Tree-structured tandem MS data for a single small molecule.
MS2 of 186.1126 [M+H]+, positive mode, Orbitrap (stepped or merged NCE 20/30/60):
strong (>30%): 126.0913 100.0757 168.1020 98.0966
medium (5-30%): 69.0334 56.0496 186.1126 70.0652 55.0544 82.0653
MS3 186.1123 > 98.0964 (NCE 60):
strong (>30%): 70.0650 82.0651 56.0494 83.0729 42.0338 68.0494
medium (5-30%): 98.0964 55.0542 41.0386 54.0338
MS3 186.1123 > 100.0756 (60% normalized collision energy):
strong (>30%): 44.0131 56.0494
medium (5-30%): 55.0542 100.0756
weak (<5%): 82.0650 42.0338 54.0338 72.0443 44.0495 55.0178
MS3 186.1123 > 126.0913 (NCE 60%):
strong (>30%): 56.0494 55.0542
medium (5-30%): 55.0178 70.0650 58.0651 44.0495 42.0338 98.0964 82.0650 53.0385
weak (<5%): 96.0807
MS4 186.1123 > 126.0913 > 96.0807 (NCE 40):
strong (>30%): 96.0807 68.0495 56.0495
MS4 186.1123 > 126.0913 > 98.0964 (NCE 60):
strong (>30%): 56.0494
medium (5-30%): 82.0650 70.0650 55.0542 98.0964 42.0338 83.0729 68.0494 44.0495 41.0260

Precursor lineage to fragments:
C9H16NO3+ -(C3H4O3)-> C6H12N+
C9H16NO3+ -(C4H6O2)-> C5H10NO+
C9H16NO3+ -(C2H4O2)-> C7H12NO+ -(CH2O)-> C6H10N+
C9H16NO3+ -(C2H4O2)-> C7H12NO+ -(CO)-> C6H12N+
{"formula": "C9H15NO3", "smiles": "CC(CC(=O)O)N1CCCCC1=O"}
